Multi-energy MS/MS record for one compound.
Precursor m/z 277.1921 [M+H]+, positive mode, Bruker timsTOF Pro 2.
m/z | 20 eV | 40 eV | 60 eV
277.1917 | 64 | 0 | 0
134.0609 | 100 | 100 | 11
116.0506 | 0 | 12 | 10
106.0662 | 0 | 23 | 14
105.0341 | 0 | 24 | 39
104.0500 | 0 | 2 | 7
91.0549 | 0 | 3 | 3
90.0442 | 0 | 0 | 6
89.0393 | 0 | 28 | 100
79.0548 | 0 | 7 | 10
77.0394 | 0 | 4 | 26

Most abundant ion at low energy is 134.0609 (C8H8NO+); at high energy it is 89.0393 (C7H5+).
Chemical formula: C16H24N2O2
Assigned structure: CC(C)CC1COCCN1C(=O)c1ccc(CN)cc1
